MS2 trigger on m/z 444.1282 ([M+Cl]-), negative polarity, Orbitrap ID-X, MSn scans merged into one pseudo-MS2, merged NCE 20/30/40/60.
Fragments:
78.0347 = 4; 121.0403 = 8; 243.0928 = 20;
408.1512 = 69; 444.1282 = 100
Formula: C23H21F2N3O2
Smiles: c1cc(CNC(=O)c2cncc(C(=O)NCc3ccc(F)c(C)c3)c2)cc(C)c1F
